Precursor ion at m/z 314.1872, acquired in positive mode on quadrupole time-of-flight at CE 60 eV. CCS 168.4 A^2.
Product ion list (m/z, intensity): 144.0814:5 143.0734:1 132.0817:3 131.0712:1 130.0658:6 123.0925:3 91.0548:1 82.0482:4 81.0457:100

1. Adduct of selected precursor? [M+H]+
2. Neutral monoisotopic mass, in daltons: 313.1790
3. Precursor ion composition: C18H24N3O2+
4. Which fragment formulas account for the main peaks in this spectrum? 144.0814 C10H10N+; 132.0817 C9H10N+; 130.0658 C9H8N+; 81.0457 C4H5N2+
5. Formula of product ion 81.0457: C4H5N2+
6. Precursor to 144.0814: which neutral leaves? C8H14N2O2
7. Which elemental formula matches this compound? C18H23N3O2
8. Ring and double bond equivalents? 9
9. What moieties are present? ester, methoxy, aniline nitrogen, benzene ring, pyrazole
10. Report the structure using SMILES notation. COC(=O)C1CCN(Cc2ccn(C(C)C)n2)c2ccccc21
